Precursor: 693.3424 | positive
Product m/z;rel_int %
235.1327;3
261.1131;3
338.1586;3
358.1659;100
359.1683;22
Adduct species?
[2M+Na]+
Predicted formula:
C16H22FN5O2
Which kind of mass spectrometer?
Bruker timsTOF Pro 2
Which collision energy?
stepped 20/40/60 eV
CCS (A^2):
252.8
